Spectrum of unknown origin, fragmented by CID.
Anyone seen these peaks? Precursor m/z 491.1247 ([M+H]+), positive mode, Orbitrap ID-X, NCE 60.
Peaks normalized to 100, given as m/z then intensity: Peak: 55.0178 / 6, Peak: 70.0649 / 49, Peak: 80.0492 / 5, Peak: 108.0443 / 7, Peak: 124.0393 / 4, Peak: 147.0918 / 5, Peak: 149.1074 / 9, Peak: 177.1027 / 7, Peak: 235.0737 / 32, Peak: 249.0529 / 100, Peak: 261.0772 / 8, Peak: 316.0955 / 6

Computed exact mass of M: 490.1174. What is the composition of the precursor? C24H22F3N2O4S+. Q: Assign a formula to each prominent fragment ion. 249.0529 C14H8F3O+; 235.0737 C14H10F3+; 70.0649 C4H8N+. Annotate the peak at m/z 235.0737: C14H10F3+. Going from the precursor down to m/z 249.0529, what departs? C10H14N2O3S. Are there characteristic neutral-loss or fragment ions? 70.0649 = pyrrolinium (proline/pyrrolidine immonium). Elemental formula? C24H21F3N2O4S. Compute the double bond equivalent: 14. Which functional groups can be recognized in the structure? ketone, sulfonamide, benzene ring, pyridine, pyrrolidine, trifluoromethyl. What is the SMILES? O=C(Cn1cc(S(=O)(=O)N2CCCC2)ccc1=O)c1ccc(-c2cccc(C(F)(F)F)c2)cc1. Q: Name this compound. TBOPP.
